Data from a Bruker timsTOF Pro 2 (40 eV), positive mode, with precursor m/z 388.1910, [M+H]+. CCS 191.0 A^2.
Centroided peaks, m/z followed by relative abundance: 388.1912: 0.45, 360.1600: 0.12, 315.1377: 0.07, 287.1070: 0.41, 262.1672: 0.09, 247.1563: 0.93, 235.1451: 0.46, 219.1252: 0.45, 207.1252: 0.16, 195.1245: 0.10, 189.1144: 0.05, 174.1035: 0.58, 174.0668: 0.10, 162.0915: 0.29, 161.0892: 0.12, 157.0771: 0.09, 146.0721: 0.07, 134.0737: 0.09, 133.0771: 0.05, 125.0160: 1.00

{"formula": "C20H26ClN5O", "smiles": "Cc1nc(C(=O)N(C)C)nc(N2CCC(NCc3ccccc3Cl)C2)c1C"}
